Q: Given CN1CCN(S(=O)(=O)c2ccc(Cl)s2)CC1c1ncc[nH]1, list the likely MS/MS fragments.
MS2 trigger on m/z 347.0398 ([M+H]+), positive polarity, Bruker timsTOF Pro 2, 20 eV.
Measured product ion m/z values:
intense (above 30% of base peak): [69.045,279.003,347.040]
moderate (5-30%): [97.076,98.084]
Ion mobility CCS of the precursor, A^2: 172.0
